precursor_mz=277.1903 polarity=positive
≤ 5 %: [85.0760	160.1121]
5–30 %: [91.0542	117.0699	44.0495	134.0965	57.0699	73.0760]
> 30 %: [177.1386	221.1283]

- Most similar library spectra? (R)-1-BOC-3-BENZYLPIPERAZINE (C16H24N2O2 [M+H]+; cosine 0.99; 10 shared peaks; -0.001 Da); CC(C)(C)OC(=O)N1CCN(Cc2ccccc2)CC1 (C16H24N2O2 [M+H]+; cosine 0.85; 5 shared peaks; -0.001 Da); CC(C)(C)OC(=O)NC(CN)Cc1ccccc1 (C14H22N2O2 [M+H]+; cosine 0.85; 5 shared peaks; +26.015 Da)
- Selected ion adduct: [M+H]+
- Neutral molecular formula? C16H24N2O2
- Any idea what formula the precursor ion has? C16H25N2O2+
- Assign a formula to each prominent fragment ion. 221.1283 C12H17N2O2+, 177.1386 C11H17N2+, 134.0965 C9H12N+, 117.0699 C9H9+, 91.0542 C7H7+, 73.0760 C3H9N2+, 57.0699 C4H9+, 44.0495 C2H6N+
- Structure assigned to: (S)-1-Boc-2-benzylpiperazine
- Putative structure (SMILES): CC(C)(C)OC(=O)N1CCNCC1Cc1ccccc1
- Instrument: Orbitrap ID-X
- CE: merged NCE 15/20/60
